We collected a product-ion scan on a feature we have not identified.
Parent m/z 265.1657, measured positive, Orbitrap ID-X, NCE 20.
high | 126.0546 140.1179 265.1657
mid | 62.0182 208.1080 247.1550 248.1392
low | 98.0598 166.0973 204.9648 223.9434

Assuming [M+H]+, what neutral mass results? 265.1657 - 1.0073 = 264.1584 Da.
Note: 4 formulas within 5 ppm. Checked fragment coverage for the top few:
C13H20N4O2 -0.8 ppm, 92%
C13H28OS2 +1.0 ppm, 10%
C8H21ClN8 +2.5 ppm, 49%
C12H24O6 +4.3 ppm, 0%
No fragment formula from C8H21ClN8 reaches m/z 247.1550, yet C13H20N4O2 explains it as C13H19N4O+.
With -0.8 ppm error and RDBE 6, C13H20N4O2 fits the fragments better than the alternatives.
Sub-formulas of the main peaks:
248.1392 C13H18N3O2+, loss of ammonia (H3N)
247.1550 C13H19N4O+, loss of water (H2O)
208.1080 C10H14N3O2+, loss of C3H7N
140.1179 C7H14N3+, loss of C6H7NO2
126.0546 C6H8NO2+, loss of C7H13N3
Product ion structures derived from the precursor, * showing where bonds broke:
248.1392 *CCC(CC(*)=O)C(=O)Nc1cnn(CC(C)C)c1
140.1179 *Nc1cnn(CC(C)C)c1
126.0546 *C(=O)C1CCNC(=O)C1
Record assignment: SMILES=O=C(Nc1cnn(CC(C)C)c1)C1CCNC(=O)C1; formula=C13H20N4O2
